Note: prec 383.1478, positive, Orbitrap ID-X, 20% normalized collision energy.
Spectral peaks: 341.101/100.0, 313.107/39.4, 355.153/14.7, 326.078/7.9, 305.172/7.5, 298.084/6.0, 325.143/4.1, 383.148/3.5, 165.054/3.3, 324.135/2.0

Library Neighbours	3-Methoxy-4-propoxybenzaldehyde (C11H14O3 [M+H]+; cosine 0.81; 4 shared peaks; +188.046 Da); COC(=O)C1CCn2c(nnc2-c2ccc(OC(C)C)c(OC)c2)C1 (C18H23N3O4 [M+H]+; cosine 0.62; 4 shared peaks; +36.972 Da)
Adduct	[M+H-H2O]+
Formula	C22H24O7
Fragments	355.153 C21H23O5+, 341.101 C19H17O6+, 313.107 C18H17O5+
Neutral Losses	CO (carbon monoxide) to 355.153
Rdbe	11
Class	Tannins
Np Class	Shikimates and Phenylpropanoids; Lignans
Smiles	COC1=C(OC)C(=O)C23C(=C1)CC(C)C2(C)C(O)c1cc2c(c(OC)c13)OCO2
Name	Heteroclitin G
Reported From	Kadsura heteroclita, Kadsura angustifolia and 1 more
